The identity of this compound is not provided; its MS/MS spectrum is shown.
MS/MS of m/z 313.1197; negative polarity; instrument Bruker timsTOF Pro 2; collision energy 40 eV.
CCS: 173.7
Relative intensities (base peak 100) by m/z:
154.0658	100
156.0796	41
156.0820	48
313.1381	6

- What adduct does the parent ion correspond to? [M-H]-
- What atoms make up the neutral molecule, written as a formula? C17H18N2O4
- Please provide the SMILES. Cn1c(C(=O)N2CCOC(C(=O)O)C2)ccc1-c1ccccc1
